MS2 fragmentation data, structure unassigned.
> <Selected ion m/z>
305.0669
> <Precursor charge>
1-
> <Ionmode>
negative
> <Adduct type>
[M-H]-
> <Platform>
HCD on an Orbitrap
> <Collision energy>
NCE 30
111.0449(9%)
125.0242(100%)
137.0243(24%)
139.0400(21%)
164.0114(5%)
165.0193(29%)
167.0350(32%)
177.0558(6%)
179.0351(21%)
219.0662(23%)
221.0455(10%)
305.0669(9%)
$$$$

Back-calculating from [M-H]-, 305.0669 + 1.0073 yields a neutral mass of 306.0742 Da.
For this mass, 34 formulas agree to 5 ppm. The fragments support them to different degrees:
C15H14O7 +0.7 ppm, 100%
C13H16F2O4S +1.4 ppm, 100%
C10H15ClN4O5 +3.5 ppm, 100%
C9H15N4O6P +4.1 ppm, 100%
Result: C15H14O7 (+0.7 ppm, RDBE 9). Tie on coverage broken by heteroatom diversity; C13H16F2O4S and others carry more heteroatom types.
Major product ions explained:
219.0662 C12H11O4-, loss of C3H2O3
179.0351 C9H7O4-, loss of C6H6O3
167.0350 C8H7O4-, loss of C7H6O3
165.0193 C8H5O4-, loss of C7H8O3
139.0400 C7H7O3-, loss of C8H6O4
137.0243 C7H5O3-, loss of C8H8O4
125.0242 C6H5O3-, loss of C9H8O4
Fragmentation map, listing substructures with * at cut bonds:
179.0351 *C1Oc2cc(O)cc(O)c2CC1O
125.0242 *c1cc(O)c(O)c(O)c1
State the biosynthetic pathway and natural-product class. Shikimates and Phenylpropanoids > Flavonoids > Flavan-3-ols
Spectrum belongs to (-)-Epigallocatechin (C15H14O7); structure given as Oc1cc(O)c2c(c1)OC(c1cc(O)c(O)c(O)c1)C(O)C2.
